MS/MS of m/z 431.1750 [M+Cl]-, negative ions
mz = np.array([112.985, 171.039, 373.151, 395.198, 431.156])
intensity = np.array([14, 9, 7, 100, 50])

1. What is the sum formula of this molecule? C23H28N2O4
2. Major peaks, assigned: 395.198 C23H27N2O4-
3. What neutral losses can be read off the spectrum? ClH (hydrogen chloride) to 395.198
4. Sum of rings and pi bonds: 11
5. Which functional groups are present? amide; benzene ring
6. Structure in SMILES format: CC(C)c1ccccc1OCC(=O)Nc1ccc(C(=O)NCC2CCCO2)cc1
7. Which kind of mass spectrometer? Orbitrap ID-X
8. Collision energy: NCE 20%
